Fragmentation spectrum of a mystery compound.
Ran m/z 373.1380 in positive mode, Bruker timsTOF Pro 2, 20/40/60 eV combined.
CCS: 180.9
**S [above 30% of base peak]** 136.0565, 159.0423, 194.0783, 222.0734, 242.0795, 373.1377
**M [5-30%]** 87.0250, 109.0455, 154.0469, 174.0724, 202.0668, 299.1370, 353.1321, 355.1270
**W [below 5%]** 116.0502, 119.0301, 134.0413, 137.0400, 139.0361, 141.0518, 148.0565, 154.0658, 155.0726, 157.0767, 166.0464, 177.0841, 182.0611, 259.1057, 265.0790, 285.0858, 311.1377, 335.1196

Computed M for [M+H]+: 373.1380 - 1.0073 = 372.1307
107 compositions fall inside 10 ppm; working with C17H19F3N2O4 (+2.8 ppm; RDBE 8).
Candidate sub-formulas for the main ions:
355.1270 C17H18F3N2O3+, loss of water (H2O)
353.1321 C17H19F2N2O4+, loss of hydrogen fluoride (FH)
311.1377 C16H18F3N2O+, loss of CH2O3
299.1370 C15H18F3N2O+, loss of C2H2O3
242.0795 C12H11F3NO+, loss of C5H9NO3
202.0668 C12H9FNO+, loss of C5H11F2NO3
159.0423 C8H6F3+, loss of C9H14N2O4
Identity: 2,2-dimethyl-2-[(5-oxo-1-{[2-(trifluoromethyl)phenyl]methyl}pyrrolidin-3-yl)carbamoyl]acetic acid, C17H19F3N2O4, structure CC(C)(C(=O)O)C(=O)NC1CC(=O)N(Cc2ccccc2C(F)(F)F)C1.
